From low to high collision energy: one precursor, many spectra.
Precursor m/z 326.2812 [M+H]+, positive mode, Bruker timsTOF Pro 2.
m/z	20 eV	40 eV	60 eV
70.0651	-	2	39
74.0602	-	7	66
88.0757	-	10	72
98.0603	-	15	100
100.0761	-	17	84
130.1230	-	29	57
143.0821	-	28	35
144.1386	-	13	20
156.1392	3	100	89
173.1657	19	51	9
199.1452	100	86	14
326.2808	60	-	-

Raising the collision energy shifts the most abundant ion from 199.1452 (C10H19N2O2+) to 98.0603 (C5H8NO+).
Assigned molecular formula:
C18H35N3O2
Which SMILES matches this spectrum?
CC(C)CN1CCOC(CNC(=O)NCCC2CCCCC2)C1
